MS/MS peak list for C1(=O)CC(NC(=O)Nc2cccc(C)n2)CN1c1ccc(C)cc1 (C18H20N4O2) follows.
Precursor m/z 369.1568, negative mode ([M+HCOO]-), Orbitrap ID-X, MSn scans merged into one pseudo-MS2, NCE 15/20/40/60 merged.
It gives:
"m/z","Height","annotation"
"107.0615","100","C6H7N2-"
"41.9982","34","CNO-"
"44.9978","33",""
"323.1493","25",""
"150.0663","11",""
"66.0348","8","C4H4N-"
"148.0770","6","C9H10NO-"
"40.0191","4","C2H2N-"
